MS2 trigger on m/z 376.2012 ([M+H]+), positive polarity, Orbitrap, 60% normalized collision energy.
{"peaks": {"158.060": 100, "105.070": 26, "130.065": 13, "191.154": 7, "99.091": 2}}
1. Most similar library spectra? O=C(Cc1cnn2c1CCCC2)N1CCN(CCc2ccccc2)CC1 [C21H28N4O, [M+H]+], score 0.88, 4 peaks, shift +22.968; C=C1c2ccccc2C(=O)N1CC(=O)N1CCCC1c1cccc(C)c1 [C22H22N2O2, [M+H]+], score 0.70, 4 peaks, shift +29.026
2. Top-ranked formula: C23H25N3O2
3. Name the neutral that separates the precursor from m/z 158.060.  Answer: C13H18N2O
4. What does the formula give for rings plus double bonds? 13
5. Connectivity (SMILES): O=C(Cc1cc2ccccc2[nH]c1=O)N1CCN(CCc2ccccc2)CC1
